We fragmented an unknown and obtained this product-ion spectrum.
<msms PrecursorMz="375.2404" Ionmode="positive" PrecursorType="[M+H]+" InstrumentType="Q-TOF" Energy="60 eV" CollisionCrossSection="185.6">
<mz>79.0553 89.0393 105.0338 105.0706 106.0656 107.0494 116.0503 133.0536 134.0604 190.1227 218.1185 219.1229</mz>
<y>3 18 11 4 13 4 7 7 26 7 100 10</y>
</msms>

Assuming [M+H]+, subtracting the adduct gives 375.2404 - 1.0073 = 374.2331 Da for the neutral.
How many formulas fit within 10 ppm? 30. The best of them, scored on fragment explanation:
C13H30N10OS +1.7 ppm, 92%
C18H27FN8 -3.1 ppm, 100%
C20H30N4O3 +3.6 ppm, 100%
Candidates C20H30N4O3 and C18H27FN8 explain the spectrum equally; C20H30N4O3 is correct (+3.6 ppm, RDBE 8).
The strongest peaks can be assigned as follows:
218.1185 C13H16NO2+, loss of C7H15N3O
134.0604 C8H8NO+, loss of C12H23N3O2
106.0656 C7H8N+, loss of C13H23N3O3
105.0338 C7H5O+, loss of C13H26N4O2; benzoyl
89.0393 C7H5+, loss of C13H26N4O3
Structure: CCNC(=O)N1CCN(C(=O)c2ccc(CNC(=O)C(C)(C)C)cc2)CC1 (C20H30N4O3).
Isomers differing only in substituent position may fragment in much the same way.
